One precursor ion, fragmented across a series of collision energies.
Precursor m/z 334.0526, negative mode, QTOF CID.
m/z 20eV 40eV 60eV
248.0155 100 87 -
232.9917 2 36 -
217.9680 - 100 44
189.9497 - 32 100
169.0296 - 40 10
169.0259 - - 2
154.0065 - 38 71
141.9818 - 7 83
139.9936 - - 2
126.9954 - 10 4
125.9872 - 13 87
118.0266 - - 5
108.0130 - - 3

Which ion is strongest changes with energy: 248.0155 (C9H11ClNO3S-) at the low end, 189.9497 (C6H3ClO3S-) at the high end.
Q: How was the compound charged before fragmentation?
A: [M-H]-
Q: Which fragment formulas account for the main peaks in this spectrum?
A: 248.0155 C9H11ClNO3S-; 217.9680 C7H5ClNO3S-; 189.9497 C6H3ClO3S-
Q: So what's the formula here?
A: C13H18ClNO5S
Q: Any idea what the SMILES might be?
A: CCN(C(C)CC(=O)O)S(=O)(=O)c1ccc(OC)c(Cl)c1
Q: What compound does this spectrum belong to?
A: 3-(N-ethyl-3-chloro-4-methoxybenzenesulfonamido)butanoic acid
